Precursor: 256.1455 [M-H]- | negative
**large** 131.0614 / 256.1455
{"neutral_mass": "257.1528", "formula": "C15H19N3O", "smiles": "O=C(Cc1n[nH]c2ccccc12)NC1CCCCC1", "instrument": "Bruker timsTOF Pro 2", "collision_energy": "20 eV", "ccs": "166.3"}
